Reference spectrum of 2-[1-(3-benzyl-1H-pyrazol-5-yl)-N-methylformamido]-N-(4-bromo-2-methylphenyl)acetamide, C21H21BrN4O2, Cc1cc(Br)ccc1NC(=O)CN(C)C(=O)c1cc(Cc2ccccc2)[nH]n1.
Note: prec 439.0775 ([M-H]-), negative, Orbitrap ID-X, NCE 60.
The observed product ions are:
# 30-100%
78.9183 [Br-]	239.0696 [C13H9N3O2-]
# 5-30%
81.0453 [C4H5N2-]	148.0147	65.0140 [C3HN2-]	183.9762 [C7H7BrN-]	184.0637 [C11H8N2O-]	172.0637	157.0766 [C10H9N2-]	120.0199 [C5H2N3O-]	255.0135 [C10H12BrN2O-]	199.0872 [C12H11N2O-]
# 0-5%
135.0434 [C6H5N3O-]	116.0501 [C8H6N-]	254.0932 [C14H12N3O2-]	163.0383 [C7H5N3O2-]
